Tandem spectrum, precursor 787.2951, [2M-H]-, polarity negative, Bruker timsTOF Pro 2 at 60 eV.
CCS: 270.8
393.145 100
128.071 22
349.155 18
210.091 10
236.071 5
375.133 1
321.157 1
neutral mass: 394.1529
formula: C22H22N2O5
smiles: O=C(Nc1cccc(-c2ccc3c(c2)CCO3)c1)C(=O)N1CCC(C(=O)O)CC1
